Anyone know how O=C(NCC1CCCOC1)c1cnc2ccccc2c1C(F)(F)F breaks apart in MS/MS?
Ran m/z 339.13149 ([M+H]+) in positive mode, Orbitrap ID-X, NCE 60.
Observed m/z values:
HIGH: 196.03648, 198.05208, 224.03151
MID: 148.05533, 154.02823, 176.05034
LOW: 81.06946, 178.04588
